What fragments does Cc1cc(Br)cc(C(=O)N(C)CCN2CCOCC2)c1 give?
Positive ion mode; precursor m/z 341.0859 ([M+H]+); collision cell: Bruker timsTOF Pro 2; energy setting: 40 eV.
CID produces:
m/e                 RelativeIntensity % Ion
-----------------------------------------------------------
168.9655            12                  C7H6Br+
196.9608            52                  C8H6BrO+
254.0180            100                 C11H13BrNO+
CCS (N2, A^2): 176.0
